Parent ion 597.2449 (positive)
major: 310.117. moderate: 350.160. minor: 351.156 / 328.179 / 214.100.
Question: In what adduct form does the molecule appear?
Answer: [2M+Na]+
Question: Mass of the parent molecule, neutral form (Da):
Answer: 287.1270
Question: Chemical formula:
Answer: C15H17N3O3
Question: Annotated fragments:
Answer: 310.117 C15H17N3NaO3+
Question: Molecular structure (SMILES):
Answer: OC(=O)C(C)C(C)NC(=O)c1ccc(-n2cccn2)cc1
Question: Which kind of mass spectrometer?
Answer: Bruker timsTOF Pro 2
Question: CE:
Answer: stepped 20/40/60 eV
Question: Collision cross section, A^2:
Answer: 237.0
